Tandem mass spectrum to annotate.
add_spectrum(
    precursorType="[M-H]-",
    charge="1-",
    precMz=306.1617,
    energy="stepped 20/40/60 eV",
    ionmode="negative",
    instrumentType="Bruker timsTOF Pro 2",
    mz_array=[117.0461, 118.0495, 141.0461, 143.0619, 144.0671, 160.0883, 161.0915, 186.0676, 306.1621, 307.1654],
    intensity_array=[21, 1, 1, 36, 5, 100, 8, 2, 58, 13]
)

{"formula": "C19H21N3O", "smiles": "C(=O)(NC(C)c1nc2ccccc2[nH]1)C(CC)c1ccccc1", "name": "N-[(1S)-1-(1H-1,3-benzodiazol-2-yl)ethyl]-2-phenylbutanamide"}
